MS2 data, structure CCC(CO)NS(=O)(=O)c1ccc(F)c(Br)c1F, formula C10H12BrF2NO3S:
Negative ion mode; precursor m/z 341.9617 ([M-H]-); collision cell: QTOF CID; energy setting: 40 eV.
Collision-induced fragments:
77.9656 2
78.9190 100
172.9386 11
187.9269 74
188.9355 5
190.9321 25
203.9225 66
206.9236 3
236.9025 31
269.9047 4
